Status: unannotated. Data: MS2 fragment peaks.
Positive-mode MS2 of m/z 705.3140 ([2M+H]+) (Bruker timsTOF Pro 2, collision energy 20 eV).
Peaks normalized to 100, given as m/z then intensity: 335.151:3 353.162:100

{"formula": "C19H20N4O3", "smiles": "CC(C)n1ncc2cc(C(=O)NCC(C(=O)O)c3ccccc3)cnc21"}
